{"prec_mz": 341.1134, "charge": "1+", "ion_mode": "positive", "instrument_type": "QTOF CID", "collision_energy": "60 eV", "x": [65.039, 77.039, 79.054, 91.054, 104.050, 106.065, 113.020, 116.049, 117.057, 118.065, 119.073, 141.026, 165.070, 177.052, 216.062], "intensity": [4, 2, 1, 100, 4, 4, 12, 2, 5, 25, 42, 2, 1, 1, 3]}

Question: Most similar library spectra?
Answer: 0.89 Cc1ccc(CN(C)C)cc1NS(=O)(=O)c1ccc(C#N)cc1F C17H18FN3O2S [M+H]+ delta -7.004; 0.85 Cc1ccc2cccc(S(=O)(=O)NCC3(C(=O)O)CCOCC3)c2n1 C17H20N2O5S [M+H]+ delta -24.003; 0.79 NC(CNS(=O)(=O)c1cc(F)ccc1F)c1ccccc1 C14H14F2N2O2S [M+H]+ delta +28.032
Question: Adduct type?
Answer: [M+H]+
Question: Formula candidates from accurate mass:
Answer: C24H14F2 (-0.7 ppm), C16H18F2N2O2S (+1.2 ppm), C16H21O6P (-4.3 ppm), C14H17F5N2S (+8.4 ppm), C11H16F4N6S (-9.4 ppm); 89 CHNOPSFCl formulas within 10 ppm
Question: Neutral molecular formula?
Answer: C16H18F2N2O2S
Question: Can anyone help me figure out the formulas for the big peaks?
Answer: 119.073 C8H9N+; 118.065 C8H8N+; 91.054 C7H7+
Question: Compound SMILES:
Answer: Cc1ccc(CN(C)C)cc1NS(=O)(=O)c1cccc(F)c1F
